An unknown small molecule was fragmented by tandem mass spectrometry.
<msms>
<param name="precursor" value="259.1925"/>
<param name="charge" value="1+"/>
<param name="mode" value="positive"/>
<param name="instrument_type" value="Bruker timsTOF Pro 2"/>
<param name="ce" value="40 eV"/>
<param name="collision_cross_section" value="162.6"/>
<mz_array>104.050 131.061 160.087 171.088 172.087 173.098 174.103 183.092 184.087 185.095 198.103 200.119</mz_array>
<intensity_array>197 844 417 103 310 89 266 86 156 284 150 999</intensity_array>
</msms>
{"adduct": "[M+H]+", "formula": "C15H22N4", "smiles": "CCN(C)C1CCN(c2cc(C)nc(C)c2C#N)C1"}
